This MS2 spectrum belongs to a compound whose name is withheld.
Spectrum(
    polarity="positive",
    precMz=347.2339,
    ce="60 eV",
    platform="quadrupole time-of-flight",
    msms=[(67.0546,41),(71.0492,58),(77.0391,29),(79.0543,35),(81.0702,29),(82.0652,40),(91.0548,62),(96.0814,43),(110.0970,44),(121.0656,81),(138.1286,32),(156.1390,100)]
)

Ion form [M+H]+; neutral M computed as 347.2339 - 1.0073 = 346.2266.
My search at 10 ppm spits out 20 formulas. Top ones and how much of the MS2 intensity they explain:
C13H30N8OS +0.9 ppm, 100%
C20H30N2O3 +2.8 ppm, 100%
C14H31N6O2P +5.8 ppm, 100%
C13H27FN8O2 +7.3 ppm, 100%
C15H28F2N6O -7.6 ppm, 100%
Parsimony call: C20H30N2O3 (+2.8 ppm, RDBE 7) beats C13H30N8OS, which covers the fragments equally but needs more heteroatom kinds.
Reading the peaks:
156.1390 C9H18NO+, loss of C11H13NO2
121.0656 C8H9O+, loss of C12H22N2O2
110.0970 C7H12N+, loss of C13H19NO3
96.0814 C6H10N+, loss of C14H21NO3
91.0548 C7H7+, loss of C13H24N2O3; benzyl/tropylium
71.0492 C4H7O+, loss of C16H24N2O2
67.0546 C5H7+, loss of C15H24N2O3
Fragment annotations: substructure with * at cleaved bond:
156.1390 *N1CCC(C2CCCO2)CC1
121.0656 *Cc1cccc(OC)c1
91.0548 *Cc1cccc(*)c1
71.0492 *C1CCCO1
Top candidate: N-[3-(3-methoxyphenyl)propyl]-4-(oxolan-2-yl)piperidine-1-carboxamide, C20H30N2O3, SMILES COc1cccc(CCCNC(=O)N2CCC(C3CCCO3)CC2)c1
